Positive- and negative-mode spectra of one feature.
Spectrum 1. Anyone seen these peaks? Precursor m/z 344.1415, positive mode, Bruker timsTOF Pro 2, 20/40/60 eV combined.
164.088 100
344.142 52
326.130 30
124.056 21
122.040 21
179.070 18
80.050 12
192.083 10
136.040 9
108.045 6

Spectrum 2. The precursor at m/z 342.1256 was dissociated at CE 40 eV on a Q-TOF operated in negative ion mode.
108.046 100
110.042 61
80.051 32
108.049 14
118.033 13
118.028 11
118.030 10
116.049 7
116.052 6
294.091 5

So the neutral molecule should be 343.1342 from 344.1415 as [M+H]+, 343.1329 from 342.1256 as [M-H]-.
1. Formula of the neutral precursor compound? C18H18FN3O3
2. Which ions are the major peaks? from the [M+H]+ precursor, 326.130 C18H17FN3O2+, 164.088 C10H11FN+, 124.056 C7H7FN+, 122.040 C7H5FN+, 80.050 C5H6N+
3. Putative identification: N-[1-(2-fluorophenyl)-2-oxopiperidin-3-yl]-1-methyl-2-oxo-1,2-dihydropyridine-4-carboxamide
4. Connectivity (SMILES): Cn1ccc(C(=O)NC2CCCN(c3ccccc3F)C2=O)cc1=O
